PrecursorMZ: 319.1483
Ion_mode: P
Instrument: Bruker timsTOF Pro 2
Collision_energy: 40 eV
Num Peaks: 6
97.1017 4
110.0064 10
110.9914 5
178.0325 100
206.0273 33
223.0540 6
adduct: [M+H]+
neutral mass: 318.1402
precursor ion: C17H23N2O2S+
fragments: 223.0540 C10H11N2O2S+, 206.0273 C10H8NO2S+, 178.0325 C9H8NOS+, 97.1017 C7H13+
formula: C17H22N2O2S
smiles: n1c(-c2ccsc2)oc(C)c1CC(=O)NC1(C)CCCCC1
